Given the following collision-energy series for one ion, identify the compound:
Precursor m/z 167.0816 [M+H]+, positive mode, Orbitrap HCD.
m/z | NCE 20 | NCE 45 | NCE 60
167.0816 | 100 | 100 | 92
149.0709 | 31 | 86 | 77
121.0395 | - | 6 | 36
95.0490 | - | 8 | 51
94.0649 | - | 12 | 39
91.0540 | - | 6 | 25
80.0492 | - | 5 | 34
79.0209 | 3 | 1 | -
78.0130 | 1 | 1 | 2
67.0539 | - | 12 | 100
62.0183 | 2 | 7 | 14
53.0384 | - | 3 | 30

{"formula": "C8H10N2O2", "smiles": "O=C(O)c1n[nH]c2c1CCCC2"}
